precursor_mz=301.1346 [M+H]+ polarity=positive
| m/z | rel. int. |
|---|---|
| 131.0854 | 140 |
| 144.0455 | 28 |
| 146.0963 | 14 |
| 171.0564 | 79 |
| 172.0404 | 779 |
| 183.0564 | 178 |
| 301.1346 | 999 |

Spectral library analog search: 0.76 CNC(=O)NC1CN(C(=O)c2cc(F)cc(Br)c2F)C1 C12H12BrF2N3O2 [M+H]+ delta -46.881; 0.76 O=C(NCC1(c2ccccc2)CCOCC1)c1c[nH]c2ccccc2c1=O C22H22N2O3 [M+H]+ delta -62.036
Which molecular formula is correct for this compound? C17H17FN2O2
Annotated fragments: 183.0564 C8H8FN2O2+, 171.0564 C7H8FN2O2+, 131.0854 C10H11+
Predicted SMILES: COc1cnc(C(=O)N2CCC(c3ccccc3)C2)c(F)c1
Proposed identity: 3-fluoro-5-methoxy-2-(3-phenylpyrrolidine-1-carbonyl)pyridine
MS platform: Orbitrap ID-X
Collision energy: 20% (normalized)
